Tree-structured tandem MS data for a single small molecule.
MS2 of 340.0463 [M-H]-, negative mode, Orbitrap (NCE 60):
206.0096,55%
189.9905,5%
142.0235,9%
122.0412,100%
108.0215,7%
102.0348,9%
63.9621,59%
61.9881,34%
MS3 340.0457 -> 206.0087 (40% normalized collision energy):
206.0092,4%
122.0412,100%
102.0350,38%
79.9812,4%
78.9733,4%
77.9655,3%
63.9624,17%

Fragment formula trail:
C15H12F2NO4S- -(C8H6O2)-> C7H6F2NO2S-
FORMULA: C15H13F2NO4S
SMILES: O=C(O)c1cccc(CNS(=O)(=O)c2ccc(C(F)F)cc2)c1
